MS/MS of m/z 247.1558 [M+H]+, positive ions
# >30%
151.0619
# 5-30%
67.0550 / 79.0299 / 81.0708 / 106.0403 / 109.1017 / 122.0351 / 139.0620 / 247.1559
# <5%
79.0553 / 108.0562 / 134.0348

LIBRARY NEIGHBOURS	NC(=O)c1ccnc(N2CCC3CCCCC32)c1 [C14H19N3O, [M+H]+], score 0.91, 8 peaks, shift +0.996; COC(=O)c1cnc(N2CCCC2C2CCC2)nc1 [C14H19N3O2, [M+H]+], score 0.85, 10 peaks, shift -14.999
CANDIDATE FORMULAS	C13H18N4O (+1.9 ppm), C10H19FN4O2 (-2.8 ppm), C13H26S2 (+3.8 ppm), C11H23N2O2P (-4.8 ppm), C8H18F4N4 (+7.2 ppm); 7 CHNOPSFCl formulas within 10 ppm
FORMULA	C13H18N4O
GROUPS	amide, pyrrolidine
NAME	6-(octahydro-1H-indol-1-yl)pyridazine-3-carboxamide
SMILES	NC(=O)c1ccc(N2CCC3CCCCC32)nn1
INSTRUMENT	Bruker timsTOF Pro 2
COLLISION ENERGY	40 eV
CCS	158.4
